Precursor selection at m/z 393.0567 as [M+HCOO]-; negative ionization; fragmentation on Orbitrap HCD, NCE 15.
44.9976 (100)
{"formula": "C15H17BrN4O", "smiles": "O=C(NCc1ccccc1)N1CC(Cn2cc(Br)cn2)C1"}
